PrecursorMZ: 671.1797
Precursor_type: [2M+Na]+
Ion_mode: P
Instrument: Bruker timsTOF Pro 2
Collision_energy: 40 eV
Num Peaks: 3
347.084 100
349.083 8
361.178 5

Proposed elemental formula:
C15H17FN2O3S
